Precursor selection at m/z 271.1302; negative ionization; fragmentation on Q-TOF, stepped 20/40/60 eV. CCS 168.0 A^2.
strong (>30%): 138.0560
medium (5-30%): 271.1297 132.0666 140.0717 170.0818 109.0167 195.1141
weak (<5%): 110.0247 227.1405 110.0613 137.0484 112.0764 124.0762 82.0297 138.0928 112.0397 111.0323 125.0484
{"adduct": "[M-H]-", "neutral_mass": "272.1372", "formula": "C12H20N2O5", "fragments": "227.1405 C11H19N2O3-, 195.1141 C10H15N2O2-, 170.0818 C8H12NO3-, 140.0717 C7H10NO2-, 138.0560 C7H8NO2-, 132.0666 C5H10NO3-, 110.0247 C5H4NO2-, 109.0167 C5H3NO2-", "neutral_losses": "CO2 (carbon dioxide) to 227.1405", "groups": "carboxylic acid; amide; lactam; methoxy", "smiles": "CCN1CC(C(=O)N(CCOC)CC(=O)O)CC1=O"}
